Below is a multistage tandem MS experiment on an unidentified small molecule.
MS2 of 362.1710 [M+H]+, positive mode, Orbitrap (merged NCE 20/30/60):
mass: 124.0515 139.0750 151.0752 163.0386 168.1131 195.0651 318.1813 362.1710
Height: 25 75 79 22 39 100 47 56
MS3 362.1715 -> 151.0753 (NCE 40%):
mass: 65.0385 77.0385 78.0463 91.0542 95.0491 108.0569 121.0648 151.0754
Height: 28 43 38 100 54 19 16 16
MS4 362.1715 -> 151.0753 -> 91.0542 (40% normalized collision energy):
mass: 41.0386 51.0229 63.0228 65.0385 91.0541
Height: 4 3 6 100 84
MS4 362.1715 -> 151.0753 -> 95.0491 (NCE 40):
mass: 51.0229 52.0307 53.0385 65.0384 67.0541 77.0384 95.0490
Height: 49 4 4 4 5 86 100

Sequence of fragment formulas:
C18H24N3O5+ -(C9H13N3O3)-> C9H11O2+ -(C2H4O2)-> C7H7+
C18H24N3O5+ -(C9H13N3O3)-> C9H11O2+ -(C3H4O)-> C6H7O+
Formula: C18H23N3O5
Smiles: COc1cc(OC)cc(C(C(=O)O)N2CCCC(c3nc(C)no3)C2)c1
Name: 2-(3,5-dimethoxyphenyl)-2-[3-(3-methyl-1,2,4-oxadiazol-5-yl)piperidin-1-yl]acetic acid
